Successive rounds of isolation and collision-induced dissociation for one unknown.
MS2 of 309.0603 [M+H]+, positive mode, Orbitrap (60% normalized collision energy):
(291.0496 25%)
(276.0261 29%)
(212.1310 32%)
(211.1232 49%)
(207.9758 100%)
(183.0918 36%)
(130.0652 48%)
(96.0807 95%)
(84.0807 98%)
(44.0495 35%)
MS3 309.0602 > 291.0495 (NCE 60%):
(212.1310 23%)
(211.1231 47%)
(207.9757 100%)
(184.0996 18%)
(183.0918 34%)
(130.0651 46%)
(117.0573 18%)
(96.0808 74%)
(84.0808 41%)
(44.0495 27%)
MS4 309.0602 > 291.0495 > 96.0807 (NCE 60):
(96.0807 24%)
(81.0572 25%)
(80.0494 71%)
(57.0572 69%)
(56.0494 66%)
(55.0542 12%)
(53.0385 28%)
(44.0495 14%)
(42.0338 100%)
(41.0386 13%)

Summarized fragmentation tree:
C14H18BrN2O+ -(H2O)-> C14H16BrN2+ -(C8H6BrN)-> C6H10N+
Question: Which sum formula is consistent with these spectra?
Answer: C14H17BrN2O
Question: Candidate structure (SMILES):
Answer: CN1CCCC1C(O)c1c[nH]c2ccc(Br)cc12
